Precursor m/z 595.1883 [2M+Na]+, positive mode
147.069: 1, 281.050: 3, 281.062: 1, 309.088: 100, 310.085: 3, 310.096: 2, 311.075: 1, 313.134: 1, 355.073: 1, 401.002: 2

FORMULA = C12H18N2O4S
FRAGMENTS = 309.088 C12H18N2NaO4S+
INSTRUMENT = Bruker timsTOF Pro 2
COLLISION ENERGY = 40 eV
CCS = 232.4
